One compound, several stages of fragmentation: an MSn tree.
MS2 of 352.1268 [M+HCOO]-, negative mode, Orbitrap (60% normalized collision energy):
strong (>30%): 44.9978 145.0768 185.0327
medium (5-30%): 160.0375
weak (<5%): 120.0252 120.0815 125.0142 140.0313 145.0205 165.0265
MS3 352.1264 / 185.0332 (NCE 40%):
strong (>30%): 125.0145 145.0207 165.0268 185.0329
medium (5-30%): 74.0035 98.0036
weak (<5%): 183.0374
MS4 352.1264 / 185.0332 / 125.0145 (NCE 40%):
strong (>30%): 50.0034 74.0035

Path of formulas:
C17H17F3N3O2-, minus C9H13NO2 gives C8H4F3N2-, minus F3H3 gives C8HN2-
{"formula": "C16H16F3N3", "smiles": "c1(C)cc(C)cc(NC(N)=Nc2ccccc2C(F)(F)F)c1", "name": "1A-116"}
